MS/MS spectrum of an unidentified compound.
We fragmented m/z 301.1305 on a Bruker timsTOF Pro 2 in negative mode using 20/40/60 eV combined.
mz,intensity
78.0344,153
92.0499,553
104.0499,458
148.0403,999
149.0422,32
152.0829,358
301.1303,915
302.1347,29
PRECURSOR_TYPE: [M-H]-. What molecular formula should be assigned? C15H18N4O3. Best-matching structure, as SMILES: CC(C)n1cc(C(=O)NC(Cc2ccncc2)C(=O)O)cn1.
